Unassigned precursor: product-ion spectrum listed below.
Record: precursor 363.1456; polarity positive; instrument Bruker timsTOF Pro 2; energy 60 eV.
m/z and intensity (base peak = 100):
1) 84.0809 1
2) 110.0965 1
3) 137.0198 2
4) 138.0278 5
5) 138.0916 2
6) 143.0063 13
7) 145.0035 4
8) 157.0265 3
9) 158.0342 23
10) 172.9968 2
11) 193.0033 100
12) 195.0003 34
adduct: [M+H]+
formula: C17H22ClF3N2O
smiles: CNC(=O)CCC1CCCCN1Cc1ccc(Cl)c(C(F)(F)F)c1
